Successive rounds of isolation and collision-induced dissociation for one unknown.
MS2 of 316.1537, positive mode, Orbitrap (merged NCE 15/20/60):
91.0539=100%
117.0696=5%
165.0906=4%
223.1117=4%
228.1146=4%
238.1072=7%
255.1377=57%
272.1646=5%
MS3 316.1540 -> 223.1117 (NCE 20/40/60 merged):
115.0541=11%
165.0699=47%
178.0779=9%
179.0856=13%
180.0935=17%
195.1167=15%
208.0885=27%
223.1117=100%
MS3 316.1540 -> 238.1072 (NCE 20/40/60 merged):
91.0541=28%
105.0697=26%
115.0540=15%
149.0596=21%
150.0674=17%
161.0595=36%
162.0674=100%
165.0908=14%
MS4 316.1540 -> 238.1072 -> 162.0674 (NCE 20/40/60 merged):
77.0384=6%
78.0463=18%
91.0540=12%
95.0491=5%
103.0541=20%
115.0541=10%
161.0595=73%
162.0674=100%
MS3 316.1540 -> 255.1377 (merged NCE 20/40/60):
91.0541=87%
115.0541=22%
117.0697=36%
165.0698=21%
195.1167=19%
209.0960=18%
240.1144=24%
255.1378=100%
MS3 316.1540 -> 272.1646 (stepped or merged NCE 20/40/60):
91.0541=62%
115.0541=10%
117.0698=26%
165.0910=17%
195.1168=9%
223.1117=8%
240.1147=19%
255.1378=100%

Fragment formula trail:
C18H22NO4+ -(C6H6)-> C12H16NO4+ -(C2H6NO2)-> C10H10O2+
C18H22NO4+ -(CH3NO2)-> C17H19O2+
C18H22NO4+ -(CO2)-> C17H22NO2+
Note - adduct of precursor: [M+H]+. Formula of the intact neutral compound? C18H21NO4. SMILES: COc1ccc(CCNC(=O)OCc2ccccc2)cc1OC.
